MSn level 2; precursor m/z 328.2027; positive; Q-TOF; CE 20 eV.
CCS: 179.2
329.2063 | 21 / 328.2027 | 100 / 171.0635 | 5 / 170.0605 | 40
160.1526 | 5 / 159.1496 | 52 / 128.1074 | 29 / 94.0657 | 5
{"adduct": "[M+H]+", "candidate_formulas": "C13H31Cl2N5 (-0.7 ppm), C19H25N3O2 (+2.3 ppm), C18H30ClNO2 (-3.3 ppm), C9H23F2N9O2 (+3.5 ppm), C12H30FN5S2 (+8.4 ppm); 27 CHNOPSFCl formulas within 10 ppm", "formula": "C19H25N3O2", "fragments": "170.0605 C11H8NO+; 159.1496 C8H19N2O+; 128.1074 C7H14NO+", "smiles": "C(C1CC(OC)CN1C)N(C)C(=O)Cc1cnc2ccccc2c1"}
